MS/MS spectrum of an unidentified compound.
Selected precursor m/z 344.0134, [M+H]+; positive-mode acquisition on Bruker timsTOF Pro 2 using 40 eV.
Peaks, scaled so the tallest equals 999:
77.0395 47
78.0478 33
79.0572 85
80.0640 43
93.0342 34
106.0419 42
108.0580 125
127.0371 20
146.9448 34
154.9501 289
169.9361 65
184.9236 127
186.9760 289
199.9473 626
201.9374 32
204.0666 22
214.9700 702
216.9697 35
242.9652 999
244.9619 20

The [M+H]+ assignment implies a neutral mass of 344.0134 - 1.0073 = 343.0061 Da.
Allowing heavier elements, C13H14BrNO5 fits at +1.7 ppm (RDBE 7).
Fragment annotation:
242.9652 C9H8BrO3+, loss of C4H7NO2
214.9700 C8H8BrO2+, loss of C5H7NO3
199.9473 C7H5BrO2+, loss of C6H10NO3
186.9760 C7H8BrO+, loss of C6H7NO4
154.9501 C6H4Br+, loss of C7H11NO5
So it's COc1cc(C(=O)NC2(C(=O)O)CC2)cc(OC)c1Br, which fits C13H14BrNO5.
